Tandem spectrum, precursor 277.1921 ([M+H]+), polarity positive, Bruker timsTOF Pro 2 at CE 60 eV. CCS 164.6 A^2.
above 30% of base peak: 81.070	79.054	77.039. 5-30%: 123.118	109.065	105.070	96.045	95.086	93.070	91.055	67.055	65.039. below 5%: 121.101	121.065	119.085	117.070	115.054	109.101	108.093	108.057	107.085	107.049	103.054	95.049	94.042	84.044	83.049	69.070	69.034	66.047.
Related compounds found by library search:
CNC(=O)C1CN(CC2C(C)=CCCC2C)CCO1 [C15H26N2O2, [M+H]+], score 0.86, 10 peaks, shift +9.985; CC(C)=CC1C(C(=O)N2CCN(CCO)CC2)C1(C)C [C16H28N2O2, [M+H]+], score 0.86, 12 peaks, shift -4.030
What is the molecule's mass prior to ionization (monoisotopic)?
276.1838
Candidate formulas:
C15H29ClO2 (-2.8 ppm), C16H24N2O2 (+3.8 ppm), C13H28N2O2S (-8.4 ppm), C11H22F2N6 (-9.3 ppm); 9 CHNOPSFCl formulas within 10 ppm
What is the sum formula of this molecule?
C16H24N2O2
Precursor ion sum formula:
C16H25N2O2+
Structure, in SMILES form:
CC(C)=CC1C(C(=O)N(C)Cc2cc(C)on2)C1(C)C
